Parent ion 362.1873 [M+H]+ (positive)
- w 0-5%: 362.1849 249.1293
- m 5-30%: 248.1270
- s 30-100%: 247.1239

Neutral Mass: 361.1790
Candidate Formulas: C9H22F3N9O3 (+0.7 ppm), C22H23N3O2 (+2.8 ppm), C9H25F2N9O2S (-5.5 ppm), C13H29ClFN3O5 (+5.7 ppm); 57 CHNOPSFCl formulas within 10 ppm
Formula: C22H23N3O2
Fragments: 247.1239 C17H15N2+
Smiles: Cc1ccccc1-c1nn(-c2ccccc2)cc1CN1CCC(C(=O)O)C1
Instrument: Bruker timsTOF Pro 2
Collision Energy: 20 eV
Ccs: 190.4
